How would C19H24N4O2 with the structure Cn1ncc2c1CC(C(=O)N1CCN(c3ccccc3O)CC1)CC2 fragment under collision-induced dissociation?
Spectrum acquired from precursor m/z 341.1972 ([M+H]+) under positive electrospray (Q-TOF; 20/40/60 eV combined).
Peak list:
77.0391: 4 <C6H5+> | 91.0550: 3 | 92.0517: 2 <C6H6N+> | 93.0581: 4 <C6H7N+> | 94.0659: 10 <C6H8N+> | 106.0660: 2 <C7H8N+> | 108.0817: 5 <C7H10N+> | 118.0661: 3 <C8H8N+> | 119.0626: 3 <C7H7N2+> | 120.0690: 4 <C7H8N2+> | 133.0771: 4 <C8H9N2+> | 135.0925: 84 <C8H11N2+> | 163.0874: 4 <C9H11N2O+> | 177.1029: 3 <C10H13N2O+> | 179.1186: 31 <C10H15N2O+> | 341.1977: 100 <C19H25N4O2+>
Collision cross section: 190.8
